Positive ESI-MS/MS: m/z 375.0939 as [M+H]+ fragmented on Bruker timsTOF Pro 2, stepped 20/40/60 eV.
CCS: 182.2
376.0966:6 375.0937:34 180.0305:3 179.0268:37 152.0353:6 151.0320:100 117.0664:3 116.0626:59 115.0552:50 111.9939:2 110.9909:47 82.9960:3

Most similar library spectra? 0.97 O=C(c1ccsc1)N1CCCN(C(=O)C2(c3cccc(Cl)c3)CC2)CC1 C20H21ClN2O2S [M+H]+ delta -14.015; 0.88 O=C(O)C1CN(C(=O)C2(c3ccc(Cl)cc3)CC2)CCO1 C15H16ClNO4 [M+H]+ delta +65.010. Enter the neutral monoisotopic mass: 374.0856. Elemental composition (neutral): C19H19ClN2O2S. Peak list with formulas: 151.0320 C7H7N2S+, 116.0626 C9H8+, 115.0552 C9H7+. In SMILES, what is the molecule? O=C(c1ccsc1)N1CCN(C(=O)C2(c3cccc(Cl)c3)CC2)CC1.
